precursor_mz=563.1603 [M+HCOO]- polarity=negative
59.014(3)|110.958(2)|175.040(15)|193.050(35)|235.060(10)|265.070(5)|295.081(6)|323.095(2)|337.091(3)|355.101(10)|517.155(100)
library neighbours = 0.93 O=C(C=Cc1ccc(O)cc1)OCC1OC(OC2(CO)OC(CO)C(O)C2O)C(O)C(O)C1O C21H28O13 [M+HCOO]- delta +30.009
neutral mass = 518.1636
formula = C22H30O14
np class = Shikimates and Phenylpropanoids; Phenylpropanoids (C6-C3); Cinnamic acids and derivatives
name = Arillatose B
smiles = COc1cc(C=CC(=O)OCC2OC(OC3(CO)OC(CO)C(O)C3O)C(O)C(O)C2O)ccc1O
reported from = Beta vulgaris
instrument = Orbitrap ID-X
collision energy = 20% (normalized)
